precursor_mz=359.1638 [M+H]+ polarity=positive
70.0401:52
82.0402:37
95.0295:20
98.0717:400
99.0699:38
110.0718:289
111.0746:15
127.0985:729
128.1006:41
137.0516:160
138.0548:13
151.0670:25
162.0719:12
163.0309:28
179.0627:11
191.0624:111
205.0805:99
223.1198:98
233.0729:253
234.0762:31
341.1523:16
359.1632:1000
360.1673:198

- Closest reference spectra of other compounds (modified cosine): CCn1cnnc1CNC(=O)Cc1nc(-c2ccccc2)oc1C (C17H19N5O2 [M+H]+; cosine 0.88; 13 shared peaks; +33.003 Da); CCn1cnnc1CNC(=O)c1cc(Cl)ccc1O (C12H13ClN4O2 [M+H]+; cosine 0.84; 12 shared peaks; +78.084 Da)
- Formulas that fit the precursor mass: C15H24FN4O3P (-1.3 ppm), C13H27FN2O6S (-2.4 ppm), C17H19FN6O2 (+3.3 ppm), C16H29ClF2O2S (+5.7 ppm), C15H29F2O3PS (+6.2 ppm); 74 CHNOPSFCl formulas within 10 ppm
- Assigned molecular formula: C17H19FN6O2
- rdbe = 11
- Structure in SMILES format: CCn1cnnc1CNC(=O)CCCc1nc(-c2ccc(F)cc2)no1
- Which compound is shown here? N-[(4-ethyl-4H-1,2,4-triazol-3-yl)methyl]-4-[3-(4-fluorophenyl)-1,2,4-oxadiazol-5-yl]butanamide
- Instrument: Bruker timsTOF Pro 2
- Collision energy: 20/40/60 eV combined
- CCS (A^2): 180.2
